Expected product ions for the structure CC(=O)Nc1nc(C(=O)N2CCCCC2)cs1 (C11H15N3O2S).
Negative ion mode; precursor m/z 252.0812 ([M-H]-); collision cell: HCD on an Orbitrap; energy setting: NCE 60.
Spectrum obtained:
83.0250 : 999; 168.0491 : 202; 57.9754 : 151; 41.9983 : 142 "CNO-"; 96.9866 : 138 "C3HN2S-"; 97.9944 : 129 "C3H2N2S-"; 41.0143 : 120; 209.0634 : 93; 124.9816 : 84 "C4HN2OS-"; 176.0833 : 58; 70.9833 : 47; 65.0143 : 42; 81.9756 : 39 "C3NS-"; 71.9912 : 37; 109.0771 : 24; 210.0709 : 24 "C9H12N3OS-"
